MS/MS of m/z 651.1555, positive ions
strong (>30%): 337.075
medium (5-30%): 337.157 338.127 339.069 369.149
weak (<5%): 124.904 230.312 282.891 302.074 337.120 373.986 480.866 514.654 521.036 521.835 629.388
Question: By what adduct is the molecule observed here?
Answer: [2M+Na]+
Question: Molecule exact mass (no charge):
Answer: 314.0837
Question: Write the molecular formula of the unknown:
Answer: C15H14N4O2S
Question: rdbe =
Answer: 11
Question: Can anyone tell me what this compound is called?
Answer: 1-(furan-2-carbonyl)-4-{[1,3]thiazolo[5,4-b]pyridin-2-yl}piperazine
Question: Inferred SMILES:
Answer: O=C(c1ccco1)N1CCN(c2nc3cccnc3s2)CC1
Question: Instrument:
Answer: Bruker timsTOF Pro 2
Question: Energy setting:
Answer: 20/40/60 eV combined
Question: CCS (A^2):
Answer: 221.2
